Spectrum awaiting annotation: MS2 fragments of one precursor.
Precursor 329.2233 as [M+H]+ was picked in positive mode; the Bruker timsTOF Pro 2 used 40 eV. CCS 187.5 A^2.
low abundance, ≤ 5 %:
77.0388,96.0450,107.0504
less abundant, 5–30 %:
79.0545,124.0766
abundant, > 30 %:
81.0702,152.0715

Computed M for [M+H]+: 329.2233 - 1.0073 = 328.2160
19 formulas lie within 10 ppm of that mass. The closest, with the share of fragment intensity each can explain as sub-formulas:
C17H29FN2O3 -0.6 ppm, 100%
C13H28N8S +0.8 ppm, 100%
C20H28N2O2 +2.9 ppm, 100%
C15H29ClN6 +5.5 ppm, 92%
C17H32N2O2S -7.4 ppm, 100%
C13H28N8S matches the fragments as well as C20H28N2O2; still, the formula is C20H28N2O2 (+2.9 ppm, RDBE 8).
Main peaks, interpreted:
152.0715 C8H10NO2+, loss of C12H19N
124.0766 C7H10NO+, loss of C13H19NO
81.0702 C6H9+, loss of C14H20N2O2
79.0545 C6H7+, loss of C14H22N2O2
Hit: (1R,2S)-N1,N2-bis(cyclohex-2-en-1-yl)cyclohex-4-ene-1,2-dicarboxamide, C20H28N2O2, O=C(NC1C=CCCC1)C1CC=CCC1C(=O)NC1C=CCCC1
